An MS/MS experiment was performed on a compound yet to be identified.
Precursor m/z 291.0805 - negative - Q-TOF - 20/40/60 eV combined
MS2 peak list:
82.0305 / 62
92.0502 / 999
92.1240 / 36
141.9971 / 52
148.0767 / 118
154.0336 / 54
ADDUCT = [M-H]-
FORMULA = C14H16N2O3S
SMILES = S(=O)(Cc1cc(C)on1)C(C)C(=O)Nc1ccccc1
